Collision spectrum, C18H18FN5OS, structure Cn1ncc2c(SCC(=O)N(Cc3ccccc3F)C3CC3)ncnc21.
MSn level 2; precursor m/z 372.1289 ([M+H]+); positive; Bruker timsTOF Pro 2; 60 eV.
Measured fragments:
high (>30%) at m/z 133.052 179.039.
mid (5-30%) at m/z 109.045 [C7H6F+] 120.057 139.021.
low (<5%) at m/z 150.013 152.028 181.035 [C9H8FNS+].
CCS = 183.3
